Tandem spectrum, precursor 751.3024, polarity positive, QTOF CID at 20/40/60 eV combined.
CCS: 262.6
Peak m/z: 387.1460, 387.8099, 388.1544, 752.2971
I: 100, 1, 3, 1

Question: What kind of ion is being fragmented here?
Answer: [2M+Na]+
Question: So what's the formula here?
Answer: C17H24N4O3S
